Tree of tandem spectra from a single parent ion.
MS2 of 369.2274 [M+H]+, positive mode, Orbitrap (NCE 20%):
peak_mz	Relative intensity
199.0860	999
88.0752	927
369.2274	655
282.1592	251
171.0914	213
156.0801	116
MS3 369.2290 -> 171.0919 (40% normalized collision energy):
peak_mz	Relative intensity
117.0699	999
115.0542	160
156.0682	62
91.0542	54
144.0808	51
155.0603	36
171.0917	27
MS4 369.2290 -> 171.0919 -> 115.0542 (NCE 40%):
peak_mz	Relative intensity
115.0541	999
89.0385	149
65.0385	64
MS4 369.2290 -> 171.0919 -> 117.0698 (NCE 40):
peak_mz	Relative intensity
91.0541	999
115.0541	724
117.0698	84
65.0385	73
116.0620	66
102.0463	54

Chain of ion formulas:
C21H29N4O2+ -(C10H18N2O2)-> C11H11N2+ -(C2H4N2)-> C9H7+
C21H29N4O2+ -(C10H18N2O2)-> C11H11N2+ -(C2H2N2)-> C9H9+
Q: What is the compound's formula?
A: C21H28N4O2
Q: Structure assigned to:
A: 2-tert-butyl-5-{[2-(4-methylphenyl)-2-(morpholin-4-yl)ethyl]amino}-1,3-oxazole-4-carbonitrile
Q: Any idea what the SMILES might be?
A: Cc1ccc(C(CNc2oc(C(C)(C)C)nc2C#N)N2CCOCC2)cc1
